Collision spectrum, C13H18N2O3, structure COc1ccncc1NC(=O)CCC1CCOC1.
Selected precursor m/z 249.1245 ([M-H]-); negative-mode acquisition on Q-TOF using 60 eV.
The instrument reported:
108.031 11 C5H4N2O-
119.023 7 C6H3N2O-
135.019 100 C6H3N2O2-
